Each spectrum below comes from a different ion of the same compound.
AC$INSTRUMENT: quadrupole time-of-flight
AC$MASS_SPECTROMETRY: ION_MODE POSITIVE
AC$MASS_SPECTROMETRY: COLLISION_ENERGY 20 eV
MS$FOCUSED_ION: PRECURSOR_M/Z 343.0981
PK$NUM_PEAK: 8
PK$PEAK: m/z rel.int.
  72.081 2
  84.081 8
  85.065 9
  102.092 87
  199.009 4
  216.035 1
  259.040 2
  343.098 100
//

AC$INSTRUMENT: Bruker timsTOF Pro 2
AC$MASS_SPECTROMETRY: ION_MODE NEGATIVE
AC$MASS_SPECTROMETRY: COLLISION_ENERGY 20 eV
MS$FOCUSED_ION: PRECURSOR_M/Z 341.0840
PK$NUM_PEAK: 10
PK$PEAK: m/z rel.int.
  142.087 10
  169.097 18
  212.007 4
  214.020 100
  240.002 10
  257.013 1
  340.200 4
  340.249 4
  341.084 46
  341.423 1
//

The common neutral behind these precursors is 342.0908 from 343.0981 as [M+H]+, 342.0913 from 341.0840 as [M-H]-.
Suggest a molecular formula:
C16H20Cl2N2O2
Main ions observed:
from the [M-H]- precursor, 214.020 C10H10Cl2N-, 169.097 C8H13N2O2-, 142.087 C7H12NO2-
Any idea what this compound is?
1-[(2R,3R)-2-methyloxolan-3-yl]-3-[(1r,3r)-3-(3,4-dichlorophenyl)cyclobutyl]urea
Proposed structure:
CC1OCCC1NC(=O)NC1CC(c2ccc(Cl)c(Cl)c2)C1
